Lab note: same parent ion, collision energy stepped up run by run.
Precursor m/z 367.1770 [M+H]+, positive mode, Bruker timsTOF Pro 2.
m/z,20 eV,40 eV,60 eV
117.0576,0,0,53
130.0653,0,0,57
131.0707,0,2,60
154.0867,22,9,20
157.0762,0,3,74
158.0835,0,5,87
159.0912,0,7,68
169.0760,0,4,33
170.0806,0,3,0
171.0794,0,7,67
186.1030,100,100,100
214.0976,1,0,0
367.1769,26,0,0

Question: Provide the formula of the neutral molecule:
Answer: C20H22N4O3
Question: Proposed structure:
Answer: COc1cc(NC(=O)CNc2cc(-n3cccn3)ccc2C)cc(OC)c1
